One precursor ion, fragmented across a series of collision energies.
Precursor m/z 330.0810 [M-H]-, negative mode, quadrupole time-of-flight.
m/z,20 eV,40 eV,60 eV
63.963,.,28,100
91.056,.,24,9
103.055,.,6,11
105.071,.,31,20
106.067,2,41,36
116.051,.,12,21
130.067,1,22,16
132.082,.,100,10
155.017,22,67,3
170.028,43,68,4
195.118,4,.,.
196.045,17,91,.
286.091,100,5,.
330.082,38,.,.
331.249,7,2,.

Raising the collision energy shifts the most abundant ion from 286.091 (C16H16NO2S-) to 63.963 (O2S-).
1. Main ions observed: 286.091 C16H16NO2S-, 196.045 C9H10NO2S-, 170.028 C7H8NO2S-, 155.017 C7H7O2S-, 132.082 C9H10N-, 130.067 C9H8N-, 116.051 C8H6N-, 105.071 C8H9-
2. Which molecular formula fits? C17H17NO4S
3. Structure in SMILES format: Cc1ccc(S(=O)(=O)NCC2Cc3ccccc32)cc1C(=O)O
